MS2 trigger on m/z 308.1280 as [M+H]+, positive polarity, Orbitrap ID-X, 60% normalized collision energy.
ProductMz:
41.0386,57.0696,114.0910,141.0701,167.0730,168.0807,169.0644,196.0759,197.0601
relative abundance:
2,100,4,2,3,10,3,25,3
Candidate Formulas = C19H17NO3 (-0.4 ppm), C11H21N3O5S (+1.7 ppm), C7H20F2N5O4P (-4.5 ppm); 20 CHNOPSFCl formulas within 5 ppm
Formula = C19H17NO3
Class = Phenanthrenes and derivatives / Phenanthraquinones
Smiles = CC(C)(C)C(=O)Nc1ccc2c(c1)C(=O)C(=O)c1ccccc1-2
